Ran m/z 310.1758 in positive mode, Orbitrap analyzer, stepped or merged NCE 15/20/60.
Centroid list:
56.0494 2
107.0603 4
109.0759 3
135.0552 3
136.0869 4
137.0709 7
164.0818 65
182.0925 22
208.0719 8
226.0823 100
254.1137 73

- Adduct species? [M+H]+
- Candidate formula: C15H23N3O4
- What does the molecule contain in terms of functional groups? ester; carbamate; pyrazole
- Can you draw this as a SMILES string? CCOC(=O)c1nn(C)c2c1CN(C(=O)OC(C)(C)C)CC2
